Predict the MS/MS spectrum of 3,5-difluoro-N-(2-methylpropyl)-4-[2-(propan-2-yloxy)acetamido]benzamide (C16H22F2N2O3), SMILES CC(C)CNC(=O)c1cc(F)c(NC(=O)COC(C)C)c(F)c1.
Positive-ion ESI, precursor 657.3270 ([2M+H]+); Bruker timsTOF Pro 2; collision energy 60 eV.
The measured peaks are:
130.0463 9 <C6H6F2N+>
156.0258 16 <C7H4F2NO+>
168.0260 8 <C8H4F2NO+>
173.0525 43 <C7H7F2N2O+>
185.0526 10 <C8H7F2N2O+>
188.0522 5 <C8H8F2NO2+>
198.0361 3 <C9H6F2NO2+>
214.0312 3 <C9H6F2NO3+>
228.0836 3 <C11H12F2NO2+>
229.1148 99 <C11H15F2N2O+>
231.0579 46 <C9H9F2N2O3+>
239.0996 3 <C12H13F2N2O+>
241.1152 16 <C12H15F2N2O+>
269.1100 2 <C13H15F2N2O2+>
287.1206 100 <C13H17F2N2O3+>
329.1676 25 <C16H23F2N2O3+>
CCS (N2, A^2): 253.2
